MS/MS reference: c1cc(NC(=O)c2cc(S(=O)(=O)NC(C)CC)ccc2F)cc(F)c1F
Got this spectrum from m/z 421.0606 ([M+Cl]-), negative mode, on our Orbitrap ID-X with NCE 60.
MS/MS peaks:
high (above 30% of base peak)	136.0434 [C4H10NO2S-]
mid (5-30%)	63.9620 [O2S-] 64.9698 [HO2S-] 110.0169 111.0247 157.9839 230.0649
low (below 5%)	230.0416
